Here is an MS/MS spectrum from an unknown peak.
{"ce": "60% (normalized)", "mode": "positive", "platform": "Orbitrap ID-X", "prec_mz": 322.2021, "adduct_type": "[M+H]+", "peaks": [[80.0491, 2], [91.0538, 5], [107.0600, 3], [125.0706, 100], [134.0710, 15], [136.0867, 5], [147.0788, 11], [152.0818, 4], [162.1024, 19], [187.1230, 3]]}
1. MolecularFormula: C19H23N5
2. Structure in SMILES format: CCc1cnc(N2CC(n3c(C(C)C)nc4ccccc43)C2)nc1
